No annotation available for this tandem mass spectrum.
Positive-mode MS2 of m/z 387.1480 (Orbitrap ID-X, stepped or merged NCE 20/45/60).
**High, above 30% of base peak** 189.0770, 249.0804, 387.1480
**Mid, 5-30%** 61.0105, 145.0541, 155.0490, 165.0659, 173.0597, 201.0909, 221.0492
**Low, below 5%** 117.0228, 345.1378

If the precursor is [M+H]+, then M = 387.1480 - 1.0073 = 386.1407 Da.
61 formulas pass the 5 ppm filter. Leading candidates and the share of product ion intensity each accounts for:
C14H23ClN8OS +0.8 ppm, 100%
C13H23N8O2PS +1.3 ppm, 100%
C19H22N4O3S -1.4 ppm, 100%
C12H19FN10O2S +2.6 ppm, 100%
C12H22N10OS2 -3.2 ppm, 100%
Fragments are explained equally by C19H22N4O3S and C12H22N10OS2; identified formula C19H22N4O3S (-1.4 ppm, RDBE 11).
Proposed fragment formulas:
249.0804 C11H13N4OS+, loss of C8H10O2
221.0492 C9H9N4OS+, loss of C10H14O2
201.0909 C13H13O2+, loss of C6H10N4OS
189.0770 C9H9N4O+, loss of C10H14O2S
173.0597 C11H9O2+, loss of C8H14N4OS
155.0490 C11H7O+, loss of C8H16N4O2S
145.0541 C4H9N4S+, loss of C15H14O3
Substructures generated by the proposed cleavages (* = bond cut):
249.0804 *C1C2=C(CCCC2=O)Nc2nc(SCC)nn21
221.0492 *Sc1nc2n(n1)C(*)C1=C(CCCC1=O)N2
189.0770 *c1nc2n(n1)C(*)C1=C(CCCC1=O)N2
145.0541 *Nc1nc(SCC)nn1*
Structure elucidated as C(C)Sc1nc2n(n1)C(c1ccc(O)c(OCC)c1)C1=C(CCCC1=O)N2; its formula is C19H22N4O3S.
